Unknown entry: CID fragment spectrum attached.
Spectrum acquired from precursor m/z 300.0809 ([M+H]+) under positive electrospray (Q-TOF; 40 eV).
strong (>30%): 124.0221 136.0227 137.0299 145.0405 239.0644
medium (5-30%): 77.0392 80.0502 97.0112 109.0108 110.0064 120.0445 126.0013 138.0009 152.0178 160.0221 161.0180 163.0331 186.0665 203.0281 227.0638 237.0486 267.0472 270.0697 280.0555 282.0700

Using [M+H]+, the arithmetic 300.0809 - 1.0073 gives 299.0736 Da for M.
Even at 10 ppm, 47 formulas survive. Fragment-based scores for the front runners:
C12H14FN3O3S -1.2 ppm, 100%
C15H13N3O2S +2.6 ppm, 100%
C13H18NO3PS -2.9 ppm, 100%
Rather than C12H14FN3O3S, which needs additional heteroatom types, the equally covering C15H13N3O2S is selected (+2.6 ppm, RDBE 11).
Going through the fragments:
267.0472 C14H9N3OS+, loss of CH5O
145.0405 C8H5N2O+, loss of C7H9NOS
138.0009 C6H4NOS+, loss of C9H10N2O
137.0299 C7H7NS+, loss of C8H7N2O2
136.0227 C7H6NS+, loss of C8H8N2O2
124.0221 C6H6NS+, loss of C9H8N2O2
110.0064 C5H4NS+, loss of C10H10N2O2
109.0108 C6H5S+, loss of C9H9N3O2
77.0392 C6H5+, loss of C9H9N3O2S; phenyl
Portions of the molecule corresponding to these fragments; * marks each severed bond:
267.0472 *CCC(*)c1ncc(-c2nc(-c3ccccc3)no2)s1
145.0405 *c1nc(-c2ccccc2)no1
77.0392 *c1ccccc1
All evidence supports C15H13N3O2S with the connectivity c1ccc(-c2noc(-c3cnc(C4CCCO4)s3)n2)cc1.
